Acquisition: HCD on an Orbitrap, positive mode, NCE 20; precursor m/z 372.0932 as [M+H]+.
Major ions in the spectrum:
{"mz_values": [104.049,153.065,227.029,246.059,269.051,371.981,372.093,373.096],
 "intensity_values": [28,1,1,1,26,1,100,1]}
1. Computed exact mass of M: 371.0857
2. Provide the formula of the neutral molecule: C17H11F6N3
3. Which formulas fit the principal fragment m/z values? 269.051 C10H7F6N2+; 104.049 C7H6N+
4. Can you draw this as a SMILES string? FC(F)(F)C1(C(F)(F)F)N=C(c2ccccc2)NC(c2ccccc2)=N1
